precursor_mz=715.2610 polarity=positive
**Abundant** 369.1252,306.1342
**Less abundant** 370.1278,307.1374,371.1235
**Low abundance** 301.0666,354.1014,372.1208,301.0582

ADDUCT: [2M+Na]+
FORMULA: C18H22N2O3S
SMILES: COc1ccc(C2(c3nc(CS(C)=O)no3)CC3(CCC3)C2)cc1
INSTRUMENT: Bruker timsTOF Pro 2
COLLISION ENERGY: 60 eV
CCS: 257.8
